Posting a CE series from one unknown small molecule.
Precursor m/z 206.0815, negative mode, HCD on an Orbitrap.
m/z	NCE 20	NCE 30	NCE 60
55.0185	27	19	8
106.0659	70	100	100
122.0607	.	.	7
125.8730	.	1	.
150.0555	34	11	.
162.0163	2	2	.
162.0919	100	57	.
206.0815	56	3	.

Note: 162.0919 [C10H12NO-] is the top peak at low CE, replaced by 106.0659 [C7H8N-] once the energy is high.
Q: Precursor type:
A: [M-H]-
Q: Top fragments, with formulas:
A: 162.0919 C10H12NO-; 150.0555 C8H8NO2-; 106.0659 C7H8N-; 55.0185 C3H3O-
Q: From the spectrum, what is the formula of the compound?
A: C11H13NO3
Q: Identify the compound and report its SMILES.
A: CCC(=O)Nc1ccc(C)cc1C(=O)O
